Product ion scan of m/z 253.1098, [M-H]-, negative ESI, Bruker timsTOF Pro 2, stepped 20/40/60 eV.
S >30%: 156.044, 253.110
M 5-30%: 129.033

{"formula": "C14H14N4O", "rdbe": "10", "smiles": "c1nc2cc(-c3noc(C4CCCC4)n3)ccc2[nH]1", "name": "5-(5-cyclopentyl-1,2,4-oxadiazol-3-yl)-1H-1,3-benzodiazole"}
